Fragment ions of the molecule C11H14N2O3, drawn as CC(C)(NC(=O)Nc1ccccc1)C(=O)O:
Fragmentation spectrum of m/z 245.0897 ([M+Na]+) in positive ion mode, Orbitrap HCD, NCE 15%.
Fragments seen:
126.052:100 "C4H9NNaO2+"
152.031:9 "C5H7NNaO3+"
204.065:25 "C11H10NO3+"
245.090:22 "C11H14N2NaO3+"
